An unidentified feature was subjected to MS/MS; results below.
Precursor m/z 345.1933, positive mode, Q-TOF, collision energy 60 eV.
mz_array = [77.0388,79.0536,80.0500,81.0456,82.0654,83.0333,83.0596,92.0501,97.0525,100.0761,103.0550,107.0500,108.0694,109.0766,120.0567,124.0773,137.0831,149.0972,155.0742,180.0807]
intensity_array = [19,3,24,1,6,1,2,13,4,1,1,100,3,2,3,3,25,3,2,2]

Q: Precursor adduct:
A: [M+H]+
Q: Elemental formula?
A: C18H24N4O3
Q: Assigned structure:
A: c1ccc(CC(=O)N2CC(OC)C(c3c[nH]nn3)C2)cc1OC(C)C
